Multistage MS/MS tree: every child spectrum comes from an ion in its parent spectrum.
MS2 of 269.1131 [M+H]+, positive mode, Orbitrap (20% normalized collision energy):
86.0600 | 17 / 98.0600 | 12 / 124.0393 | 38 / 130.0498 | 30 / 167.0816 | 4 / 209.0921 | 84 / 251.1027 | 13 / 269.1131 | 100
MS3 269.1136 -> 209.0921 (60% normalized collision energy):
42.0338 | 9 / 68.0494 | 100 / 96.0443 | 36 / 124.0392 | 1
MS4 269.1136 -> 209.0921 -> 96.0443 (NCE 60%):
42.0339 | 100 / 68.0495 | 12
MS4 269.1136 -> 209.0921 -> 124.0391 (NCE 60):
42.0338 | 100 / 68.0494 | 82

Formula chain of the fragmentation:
C12H17N2O5+ -(C2H4O2)-> C10H13N2O3+ -(C5H7NO2)-> C5H6NO+
C12H17N2O5+ -(C2H4O2)-> C10H13N2O3+ -(C4H7NO)-> C6H6NO2+
FORMULA: C12H16N2O5
SMILES: Cc1nc(C)c(C(=O)N2CCOCC2CC(=O)O)o1
